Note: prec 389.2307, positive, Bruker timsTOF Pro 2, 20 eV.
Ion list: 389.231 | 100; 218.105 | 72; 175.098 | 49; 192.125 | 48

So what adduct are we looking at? [M+H]+. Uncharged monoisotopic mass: 388.2223. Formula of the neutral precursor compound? C19H28N6O3. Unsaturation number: 9. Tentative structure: CC(NC(=O)NC(c1nccn1C)c1nccn1C)C1CC(C(=O)O)C1(C)C.
